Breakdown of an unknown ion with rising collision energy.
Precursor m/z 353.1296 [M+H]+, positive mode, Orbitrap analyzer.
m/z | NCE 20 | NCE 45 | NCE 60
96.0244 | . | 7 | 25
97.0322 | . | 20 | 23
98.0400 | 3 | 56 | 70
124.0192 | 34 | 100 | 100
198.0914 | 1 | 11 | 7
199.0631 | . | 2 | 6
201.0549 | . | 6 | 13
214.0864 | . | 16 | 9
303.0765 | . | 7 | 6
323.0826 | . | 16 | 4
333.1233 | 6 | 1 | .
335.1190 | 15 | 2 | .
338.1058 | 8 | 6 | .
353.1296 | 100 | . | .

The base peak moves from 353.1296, C20H18FN2O3+, at the lowest energy to 124.0192, C6H3FNO+, at the highest.
Formula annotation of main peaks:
335.1190 C20H16FN2O2+, 323.0826 C18H12FN2O3+, 214.0864 C13H12NO2+, 198.0914 C13H12NO+, 124.0192 C6H3FNO+, 98.0400 C5H5FN+, 97.0322 C5H4FN+, 96.0244 C5H3FN+
Chemical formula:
C20H17FN2O3
Molecular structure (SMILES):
COc1ccc(OC)c(-c2ccc(NC(=O)c3ccncc3F)cc2)c1
Which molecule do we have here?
Synta66
